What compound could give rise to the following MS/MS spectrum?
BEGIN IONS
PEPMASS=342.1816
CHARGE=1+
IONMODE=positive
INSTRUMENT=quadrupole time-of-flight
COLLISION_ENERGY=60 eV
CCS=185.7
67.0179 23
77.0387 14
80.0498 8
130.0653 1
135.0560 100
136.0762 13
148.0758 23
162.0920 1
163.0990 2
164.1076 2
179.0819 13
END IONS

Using [M+H]+, the arithmetic 342.1816 - 1.0073 gives 341.1743 Da for M.
A 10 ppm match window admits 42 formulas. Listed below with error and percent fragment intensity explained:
C12H23N9OS -0.9 ppm, 100%
C19H23N3O3 +1.1 ppm, 100%
C15H19N9O +9.0 ppm, 100%
Same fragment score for C19H23N3O3 and C15H19N9O; reported formula C19H23N3O3 (error +1.1 ppm, RDBE 10).
Explaining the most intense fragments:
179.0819 C9H11N2O2+, loss of C10H13NO
148.0758 C9H10NO+, loss of C10H14N2O2
135.0560 C7H7N2O+, loss of C12H17NO2
77.0387 C6H5+, loss of C13H19N3O3; phenyl
67.0179 C4H3O+, loss of C15H21N3O2
Possible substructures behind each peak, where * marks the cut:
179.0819 *C(=O)c1n[nH]c2c1CC(C)OC2C
148.0758 *Oc1ccc2c(c1)CCCN2*
The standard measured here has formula C19H23N3O3 and structure COc1ccc2c(c1)CCCN2C(=O)c1n[nH]c2c1CC(C)OC2C.
